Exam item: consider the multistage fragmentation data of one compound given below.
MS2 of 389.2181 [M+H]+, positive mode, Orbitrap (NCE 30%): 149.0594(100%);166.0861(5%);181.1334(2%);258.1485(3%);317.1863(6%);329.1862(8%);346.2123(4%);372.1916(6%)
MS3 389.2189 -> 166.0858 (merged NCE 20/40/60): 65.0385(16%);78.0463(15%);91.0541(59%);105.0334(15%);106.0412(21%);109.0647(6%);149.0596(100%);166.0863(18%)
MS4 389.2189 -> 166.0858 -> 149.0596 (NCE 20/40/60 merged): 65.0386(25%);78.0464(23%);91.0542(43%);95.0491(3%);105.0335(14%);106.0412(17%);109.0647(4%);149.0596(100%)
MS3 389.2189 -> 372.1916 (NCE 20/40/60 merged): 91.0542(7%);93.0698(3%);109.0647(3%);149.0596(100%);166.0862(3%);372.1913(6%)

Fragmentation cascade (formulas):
C20H29N4O4+ -(C11H17N3O2)-> C9H12NO2+ -(H3N)-> C9H9O2+
C20H29N4O4+ -(H3N)-> C20H26N3O4+
So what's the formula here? C20H28N4O4
What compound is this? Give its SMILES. COc1cc(C)ccc1C(=O)N1CCC2(NC(=O)CCNC(N)=O)CCCC12
